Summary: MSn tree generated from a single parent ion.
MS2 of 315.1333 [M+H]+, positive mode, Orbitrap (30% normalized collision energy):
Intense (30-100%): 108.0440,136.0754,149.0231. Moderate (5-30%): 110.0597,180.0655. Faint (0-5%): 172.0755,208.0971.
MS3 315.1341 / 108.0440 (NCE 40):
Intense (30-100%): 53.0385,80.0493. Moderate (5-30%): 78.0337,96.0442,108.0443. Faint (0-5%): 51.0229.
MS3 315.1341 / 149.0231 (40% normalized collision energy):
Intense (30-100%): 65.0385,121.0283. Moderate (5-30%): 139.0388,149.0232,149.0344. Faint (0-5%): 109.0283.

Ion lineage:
C17H19N2O4+, minus C11H13NO3 gives C6H6NO+
C17H19N2O4+, minus C9H14N2O gives C8H5O3+
Formula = C17H18N2O4
Smiles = CCOc1ncccc1CN(C)C(=O)c1ccc2c(c1)OCO2
Name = N-[(2-ETHOXYPYRIDIN-3-YL)METHYL]-N-METHYL-2H-1,3-BENZODIOXOLE-5-CARBOXAMIDE
